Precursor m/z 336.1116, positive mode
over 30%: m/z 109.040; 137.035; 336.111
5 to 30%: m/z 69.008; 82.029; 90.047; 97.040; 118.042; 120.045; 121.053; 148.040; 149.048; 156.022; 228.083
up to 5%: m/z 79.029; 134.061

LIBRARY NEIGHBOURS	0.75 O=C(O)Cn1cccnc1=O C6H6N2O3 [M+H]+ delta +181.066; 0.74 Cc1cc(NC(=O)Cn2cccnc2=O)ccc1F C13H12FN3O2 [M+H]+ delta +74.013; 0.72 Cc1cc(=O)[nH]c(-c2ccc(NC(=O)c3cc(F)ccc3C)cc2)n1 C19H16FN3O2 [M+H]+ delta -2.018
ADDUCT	[M+H]+
FORMULA	C16H18ClN3O3
FRAGMENTS	156.022 C7H7ClNO+, 148.040 C8H6NO2+, 137.035 C6H5N2O2+, 134.061 C8H8NO+, 120.045 C7H6NO+, 109.040 C5H5N2O+, 97.040 C4H5N2O+, 79.029 C4H3N2+
SMILES	CC(C)COc1ccc(NC(=O)Cn2cccnc2=O)cc1Cl
NAME	N-[3-chloro-4-(2-methylpropoxy)phenyl]-2-(2-oxo-1,2-dihydropyrimidin-1-yl)acetamide
INSTRUMENT	Bruker timsTOF Pro 2
COLLISION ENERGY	stepped 20/40/60 eV
CCS	189.4
